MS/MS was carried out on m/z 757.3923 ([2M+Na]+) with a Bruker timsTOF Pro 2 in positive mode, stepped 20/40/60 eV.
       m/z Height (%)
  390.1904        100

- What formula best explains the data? C20H25N5O2
